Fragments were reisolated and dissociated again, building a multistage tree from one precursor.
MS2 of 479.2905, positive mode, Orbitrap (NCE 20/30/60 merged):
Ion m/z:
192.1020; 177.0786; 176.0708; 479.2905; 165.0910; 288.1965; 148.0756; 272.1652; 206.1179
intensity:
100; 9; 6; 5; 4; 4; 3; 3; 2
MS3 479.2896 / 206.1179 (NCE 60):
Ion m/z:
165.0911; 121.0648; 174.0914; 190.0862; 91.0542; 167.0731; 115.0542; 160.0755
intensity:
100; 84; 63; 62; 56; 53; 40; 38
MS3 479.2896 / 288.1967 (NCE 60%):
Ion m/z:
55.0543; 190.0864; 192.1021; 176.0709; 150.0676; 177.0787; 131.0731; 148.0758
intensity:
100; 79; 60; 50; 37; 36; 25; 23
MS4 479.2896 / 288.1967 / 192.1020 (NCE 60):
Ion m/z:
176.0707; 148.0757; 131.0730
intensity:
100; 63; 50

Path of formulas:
C29H39N2O4+, minus C17H23NO2 gives C12H16NO2+
C29H39N2O4+, minus C11H13NO2 gives C18H26NO2+, minus C7H12 gives C11H14NO2+
{"adduct": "[M+H]+", "formula": "C29H38N2O4", "smiles": "CCC1=C(CC2NCCc3cc(OC)c(OC)cc32)CC2c3cc(OC)c(OC)cc3CCN2C1", "name": "Dehydroemetine"}
